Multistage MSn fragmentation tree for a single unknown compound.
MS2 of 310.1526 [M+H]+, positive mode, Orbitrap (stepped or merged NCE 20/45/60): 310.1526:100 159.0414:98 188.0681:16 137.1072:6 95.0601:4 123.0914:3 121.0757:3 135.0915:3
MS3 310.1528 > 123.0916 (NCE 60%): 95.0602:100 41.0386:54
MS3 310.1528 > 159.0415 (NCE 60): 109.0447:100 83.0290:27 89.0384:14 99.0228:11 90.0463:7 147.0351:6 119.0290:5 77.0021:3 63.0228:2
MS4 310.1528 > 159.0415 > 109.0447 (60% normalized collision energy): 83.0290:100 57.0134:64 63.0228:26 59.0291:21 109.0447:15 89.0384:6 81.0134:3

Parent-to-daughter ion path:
C16H19F3N3+ -(C9H8F3N)-> C7H11N2+
C16H19F3N3+ -(C8H13N3)-> C8H6F3+ -(CF2)-> C7H6F+
1. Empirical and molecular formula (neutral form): C16H18F3N3
2. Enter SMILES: c1c(C)cnn1CC1CN(Cc2ccc(C(F)(F)F)cc2)C1
